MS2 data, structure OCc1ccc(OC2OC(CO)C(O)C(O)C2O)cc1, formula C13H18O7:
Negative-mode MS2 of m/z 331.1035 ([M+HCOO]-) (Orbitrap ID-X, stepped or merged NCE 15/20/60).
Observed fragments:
331.101 ... 12.1
285.096 ... 5.9
161.045 ... 2.9
123.045 ... 19.8
44.998 ... 100.0
